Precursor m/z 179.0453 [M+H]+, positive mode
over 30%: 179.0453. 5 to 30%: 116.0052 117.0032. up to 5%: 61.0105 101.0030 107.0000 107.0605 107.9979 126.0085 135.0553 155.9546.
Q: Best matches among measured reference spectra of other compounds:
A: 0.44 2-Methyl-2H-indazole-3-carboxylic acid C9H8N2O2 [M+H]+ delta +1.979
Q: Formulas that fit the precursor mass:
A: C8H6N2O3 (+1.0 ppm), C6H8F2N2S (+2.2 ppm)
Q: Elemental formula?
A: C8H6N2O3
Q: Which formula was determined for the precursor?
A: C8H7N2O3+
Q: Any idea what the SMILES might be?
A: O=C(O)c1ccc2[nH]c(=O)[nH]c2c1
Q: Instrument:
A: Orbitrap ID-X
Q: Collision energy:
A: 20% (normalized)
